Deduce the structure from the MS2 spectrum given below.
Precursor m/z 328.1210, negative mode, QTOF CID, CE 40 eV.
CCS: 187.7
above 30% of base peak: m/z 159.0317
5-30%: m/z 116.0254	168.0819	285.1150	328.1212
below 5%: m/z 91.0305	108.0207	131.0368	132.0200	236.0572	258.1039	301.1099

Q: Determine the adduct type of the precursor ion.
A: [M-H]-
Q: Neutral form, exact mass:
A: 329.1277
Q: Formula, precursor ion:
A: C19H14N5O-
Q: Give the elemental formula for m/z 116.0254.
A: C6H2N3-
Q: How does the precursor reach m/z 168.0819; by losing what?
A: C7H4N4O
Q: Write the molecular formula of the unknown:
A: C19H15N5O
Q: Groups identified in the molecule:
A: amide, benzene ring, pyridine
Q: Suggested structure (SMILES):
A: Cc1cccc(-c2cncc(C(=O)Nc3ccc4nncn4c3)c2)c1
